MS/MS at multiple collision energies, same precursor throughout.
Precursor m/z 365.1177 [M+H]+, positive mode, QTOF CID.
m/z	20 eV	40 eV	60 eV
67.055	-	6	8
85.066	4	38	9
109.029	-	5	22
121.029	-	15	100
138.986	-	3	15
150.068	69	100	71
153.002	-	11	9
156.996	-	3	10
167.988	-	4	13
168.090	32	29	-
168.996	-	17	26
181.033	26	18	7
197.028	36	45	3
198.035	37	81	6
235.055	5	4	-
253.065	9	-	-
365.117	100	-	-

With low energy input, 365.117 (C17H21N2O5S+) is the prominent product ion; with high energy input, 121.029 (C7H5O2+) is.
Q: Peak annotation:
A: 197.028 C9H9O3S+, 181.033 C9H9O2S+, 168.996 C7H5O3S+, 168.090 C8H12N2O2+, 153.002 C7H5O2S+, 150.068 C9H10O2+, 138.986 C6H3O2S+, 121.029 C7H5O2+
Q: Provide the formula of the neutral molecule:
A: C17H20N2O5S
Q: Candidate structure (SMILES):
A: O=S(Cc1noc(C2CCOCC2)n1)c1ccc2c(c1)OCCCO2
